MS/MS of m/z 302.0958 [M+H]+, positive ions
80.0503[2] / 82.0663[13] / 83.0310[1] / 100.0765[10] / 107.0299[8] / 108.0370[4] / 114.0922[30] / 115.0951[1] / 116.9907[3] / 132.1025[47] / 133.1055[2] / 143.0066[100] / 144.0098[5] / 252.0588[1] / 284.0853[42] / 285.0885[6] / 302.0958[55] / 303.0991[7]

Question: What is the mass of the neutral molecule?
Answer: 301.0881
Question: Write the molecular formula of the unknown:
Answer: C14H17ClFNO3
Question: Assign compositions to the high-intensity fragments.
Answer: 284.0853 C14H16ClFNO2+; 143.0066 C7H5ClF+; 132.1025 C6H14NO2+; 114.0922 C6H12NO+; 108.0370 C7H5F+; 107.0299 C7H4F+; 100.0765 C5H10NO+; 82.0663 C5H8N+
Question: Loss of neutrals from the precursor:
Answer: H2O (water) to 284.0853
Question: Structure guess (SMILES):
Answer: COC1CC(CO)N(C(=O)Cc2ccc(F)cc2Cl)C1
Question: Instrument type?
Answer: Bruker timsTOF Pro 2
Question: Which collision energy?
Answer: stepped 20/40/60 eV
Question: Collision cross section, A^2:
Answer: 163.5
